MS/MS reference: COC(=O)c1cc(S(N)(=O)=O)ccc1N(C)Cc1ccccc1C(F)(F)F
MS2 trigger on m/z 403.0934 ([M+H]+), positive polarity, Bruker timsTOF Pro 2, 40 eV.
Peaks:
109.0453 0.05,
148.0398 0.05,
149.0474 0.04,
159.0424 1.00,
164.0713 0.17,
178.0873 0.04,
180.0663 0.12,
184.0310 0.06,
211.0181 0.07,
212.0249 0.04,
244.0518 0.08,
262.0835 0.02,
263.0921 0.14,
290.0779 0.03,
291.0868 0.09,
323.1132 0.11
